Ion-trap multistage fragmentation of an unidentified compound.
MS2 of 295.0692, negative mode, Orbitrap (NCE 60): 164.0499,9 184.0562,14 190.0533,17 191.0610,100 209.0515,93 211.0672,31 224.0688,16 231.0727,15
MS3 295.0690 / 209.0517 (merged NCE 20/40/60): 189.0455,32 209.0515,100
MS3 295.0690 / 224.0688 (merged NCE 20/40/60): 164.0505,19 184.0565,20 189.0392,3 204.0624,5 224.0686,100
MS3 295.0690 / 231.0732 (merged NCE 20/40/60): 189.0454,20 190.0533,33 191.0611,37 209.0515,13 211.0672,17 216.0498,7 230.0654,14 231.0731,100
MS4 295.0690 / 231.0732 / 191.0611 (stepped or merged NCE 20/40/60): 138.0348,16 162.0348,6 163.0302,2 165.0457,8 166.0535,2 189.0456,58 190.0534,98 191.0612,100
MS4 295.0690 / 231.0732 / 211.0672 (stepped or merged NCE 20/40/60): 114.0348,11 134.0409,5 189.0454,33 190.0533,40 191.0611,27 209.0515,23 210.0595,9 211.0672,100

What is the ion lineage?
C14H10F3N2O2-, minus CH4F2O2 gives C13H6FN2-
C14H10F3N2O2-, minus CHFO2 gives C13H9F2N2-, minus F2H2 gives C13H7N2-
C14H10F3N2O2-, minus CHFO2 gives C13H9F2N2-, minus FH gives C13H8FN2-
Adduct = [M-H]-
Formula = C14H11F3N2O2
Class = Trifluoromethylbenzenes
Name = Flunixin
Smiles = Cc1c(Nc2ncccc2C(=O)O)cccc1C(F)(F)F
